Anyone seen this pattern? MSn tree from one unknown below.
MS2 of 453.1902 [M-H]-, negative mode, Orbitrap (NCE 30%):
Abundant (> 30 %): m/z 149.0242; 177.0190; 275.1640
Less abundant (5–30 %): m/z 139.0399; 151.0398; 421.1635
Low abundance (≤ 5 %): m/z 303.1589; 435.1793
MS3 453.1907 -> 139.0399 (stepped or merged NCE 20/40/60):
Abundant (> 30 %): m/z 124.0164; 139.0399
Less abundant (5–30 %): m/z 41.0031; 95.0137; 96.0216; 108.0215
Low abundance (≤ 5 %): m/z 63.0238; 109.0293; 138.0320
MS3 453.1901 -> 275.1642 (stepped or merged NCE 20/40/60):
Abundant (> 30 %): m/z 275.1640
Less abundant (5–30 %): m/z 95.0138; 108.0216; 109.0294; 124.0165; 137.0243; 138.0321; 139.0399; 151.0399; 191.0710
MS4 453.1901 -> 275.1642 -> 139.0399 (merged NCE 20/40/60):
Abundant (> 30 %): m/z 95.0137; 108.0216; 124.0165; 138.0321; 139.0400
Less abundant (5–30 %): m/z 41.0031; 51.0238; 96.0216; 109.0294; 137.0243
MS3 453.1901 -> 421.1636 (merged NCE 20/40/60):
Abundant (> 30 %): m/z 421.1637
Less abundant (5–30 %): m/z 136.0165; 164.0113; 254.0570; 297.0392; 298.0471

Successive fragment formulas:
C26H29O7- -(C19H22O4)-> C7H7O3-
C26H29O7- -(C9H6O4)-> C17H23O3- -(C10H16)-> C7H7O3-
C26H29O7- -(CH4O)-> C25H25O6-
Question: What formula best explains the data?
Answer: C26H30O7
Question: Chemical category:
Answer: Flavonoids / Flavans
Question: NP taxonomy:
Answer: Shikimates and Phenylpropanoids; Flavonoids
Question: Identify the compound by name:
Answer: Kushenol I
Question: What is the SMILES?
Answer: C=C(C)C(CC=C(C)C)Cc1c(O)cc(OC)c2c1OC(c1ccc(O)cc1O)C(O)C2=O
